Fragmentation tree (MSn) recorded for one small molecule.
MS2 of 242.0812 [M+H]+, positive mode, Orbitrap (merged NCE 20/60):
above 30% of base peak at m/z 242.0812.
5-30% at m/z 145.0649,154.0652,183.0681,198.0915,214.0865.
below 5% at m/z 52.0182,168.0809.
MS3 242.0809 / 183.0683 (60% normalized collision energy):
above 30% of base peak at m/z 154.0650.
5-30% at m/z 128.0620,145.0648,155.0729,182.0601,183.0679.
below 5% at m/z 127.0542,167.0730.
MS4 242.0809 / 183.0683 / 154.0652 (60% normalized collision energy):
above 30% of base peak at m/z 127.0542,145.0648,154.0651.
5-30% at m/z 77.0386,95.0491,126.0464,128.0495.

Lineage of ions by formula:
C14H12NO3+, minus C2H3O2 gives C12H9NO+, minus CHO gives C11H8N+
Chemical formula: C14H11NO3. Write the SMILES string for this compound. C(=O)(O)c1cncc(-c2ccc3c(c2)CCO3)c1. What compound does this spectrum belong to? 5-(2,3-dihydro-1-benzofuran-5-yl)pyridine-3-carboxylic acid.
